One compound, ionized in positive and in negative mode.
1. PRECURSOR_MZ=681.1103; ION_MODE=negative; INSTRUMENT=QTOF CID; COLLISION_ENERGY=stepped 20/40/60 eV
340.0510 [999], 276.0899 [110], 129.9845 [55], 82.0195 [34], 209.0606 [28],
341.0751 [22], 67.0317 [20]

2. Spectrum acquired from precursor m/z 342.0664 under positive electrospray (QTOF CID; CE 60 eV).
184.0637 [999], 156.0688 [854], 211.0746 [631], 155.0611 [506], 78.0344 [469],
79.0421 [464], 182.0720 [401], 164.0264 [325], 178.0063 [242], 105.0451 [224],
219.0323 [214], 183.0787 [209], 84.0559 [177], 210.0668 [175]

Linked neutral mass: 341.0588 from 681.1103 as [2M-H]-; 341.0591 from 342.0664 as [M+H]+
Formula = C15H11N5O3S
Fragments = from the [M+H]+ precursor, 219.0323 C9H7N4OS+; 182.0720 C11H8N3+; 105.0451 C6H5N2+; 79.0421 C5H5N+; 78.0344 C5H4N+
Smiles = O=S(=O)(Nc1ccc2nc(-c3ccccn3)oc2c1)c1c[nH]cn1
